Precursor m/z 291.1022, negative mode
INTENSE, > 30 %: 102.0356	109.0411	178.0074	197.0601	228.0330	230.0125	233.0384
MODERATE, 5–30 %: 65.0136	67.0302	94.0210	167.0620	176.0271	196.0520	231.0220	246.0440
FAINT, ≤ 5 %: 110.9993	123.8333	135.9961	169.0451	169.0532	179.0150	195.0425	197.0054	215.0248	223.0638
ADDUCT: [M-H]-
NEUTRAL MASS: 292.1091
CANDIDATE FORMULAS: C14H17ClN4O (+1.3 ppm), C12H21FN2OS2 (+5.3 ppm), C9H19F3N2O3S (+9.0 ppm); 39 CHNOPSFCl formulas within 10 ppm
FORMULA: C14H17ClN4O
FRAGMENTS: 228.0330 C12H7ClN3-; 178.0074 C9H5ClNO-; 109.0411 C5H5N2O-
SMILES: CN(C)CC(NC(=O)c1cc[nH]n1)c1ccc(Cl)cc1
INSTRUMENT: Bruker timsTOF Pro 2
COLLISION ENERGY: 40 eV
CCS: 175.3
